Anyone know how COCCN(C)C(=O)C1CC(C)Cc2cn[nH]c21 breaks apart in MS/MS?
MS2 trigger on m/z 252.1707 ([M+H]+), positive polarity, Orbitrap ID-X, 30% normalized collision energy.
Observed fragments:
# High [> 30 %]
135.0914,90.0910
# Mid [5–30 %]
58.0649,220.1447
# Low [≤ 5 %]
163.0865
